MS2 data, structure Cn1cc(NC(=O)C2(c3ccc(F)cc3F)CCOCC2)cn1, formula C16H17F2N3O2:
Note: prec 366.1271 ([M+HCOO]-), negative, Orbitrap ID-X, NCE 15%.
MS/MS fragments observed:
300.1146 999 C16H15FN3O2-
318.1253 226
320.1207 80 C16H16F2N3O2-
